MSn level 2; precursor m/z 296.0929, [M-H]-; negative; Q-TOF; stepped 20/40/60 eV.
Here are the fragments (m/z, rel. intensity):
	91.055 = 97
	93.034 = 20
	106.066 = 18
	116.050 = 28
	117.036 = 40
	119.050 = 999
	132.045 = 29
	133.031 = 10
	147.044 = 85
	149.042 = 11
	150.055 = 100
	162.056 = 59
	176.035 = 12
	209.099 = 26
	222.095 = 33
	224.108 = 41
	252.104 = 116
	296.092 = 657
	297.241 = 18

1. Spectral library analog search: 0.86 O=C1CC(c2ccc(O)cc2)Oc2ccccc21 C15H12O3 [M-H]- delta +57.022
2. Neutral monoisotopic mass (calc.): 297.1001
3. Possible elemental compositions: C17H15NO4 (+0.2 ppm), C14H16FNO5 (-3.6 ppm), C18H11N5 (-4.3 ppm), C12H15F4NO3 (+4.6 ppm), C7H17Cl2N9 (+6.0 ppm); 38 CHNOPSFCl formulas within 10 ppm
4. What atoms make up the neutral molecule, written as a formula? C17H15NO4
5. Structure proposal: O=C(O)c1cccc(CNC(=O)C2COc3ccccc32)c1
